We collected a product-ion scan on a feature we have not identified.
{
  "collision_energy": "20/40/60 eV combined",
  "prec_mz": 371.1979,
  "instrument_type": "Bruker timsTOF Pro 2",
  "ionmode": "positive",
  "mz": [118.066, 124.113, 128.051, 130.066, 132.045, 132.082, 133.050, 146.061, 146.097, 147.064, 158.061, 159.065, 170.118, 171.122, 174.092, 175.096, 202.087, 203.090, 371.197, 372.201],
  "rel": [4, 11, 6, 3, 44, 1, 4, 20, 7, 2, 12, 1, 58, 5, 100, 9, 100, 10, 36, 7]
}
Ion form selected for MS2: [M+H]+. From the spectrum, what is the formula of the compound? C21H26N2O4. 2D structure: O=C1Nc2ccccc2CC1CCC(=O)N1C(C(=O)O)CC2CCCCC21.
